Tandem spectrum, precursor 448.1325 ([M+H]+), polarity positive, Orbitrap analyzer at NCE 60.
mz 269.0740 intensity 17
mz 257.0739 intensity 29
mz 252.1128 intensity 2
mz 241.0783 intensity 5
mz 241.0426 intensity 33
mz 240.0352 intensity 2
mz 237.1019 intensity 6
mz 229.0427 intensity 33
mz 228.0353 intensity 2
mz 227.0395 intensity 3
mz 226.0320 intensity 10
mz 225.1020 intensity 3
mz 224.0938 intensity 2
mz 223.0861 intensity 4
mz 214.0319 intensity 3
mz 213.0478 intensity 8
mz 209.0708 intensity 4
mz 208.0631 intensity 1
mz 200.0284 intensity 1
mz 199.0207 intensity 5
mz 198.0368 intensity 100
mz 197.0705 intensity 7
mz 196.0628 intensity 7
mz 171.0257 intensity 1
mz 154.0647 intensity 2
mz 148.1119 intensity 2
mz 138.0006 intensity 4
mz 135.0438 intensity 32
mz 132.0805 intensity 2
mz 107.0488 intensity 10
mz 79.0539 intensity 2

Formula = C24H21N3O4S
Precursor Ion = C24H22N3O4S+
Fragments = 269.0740 C15H13N2OS+, 257.0739 C14H13N2OS+, 241.0426 C13H9N2OS+, 229.0427 C12H9N2OS+, 226.0320 C13H8NOS+, 198.0368 C12H8NS+, 135.0438 C8H7O2+, 107.0488 C7H7O+
Smiles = c12ccccc1OC(C(=O)NCc1ccc3c(c1)Sc1ncccc1C(=O)N3CC)CO2
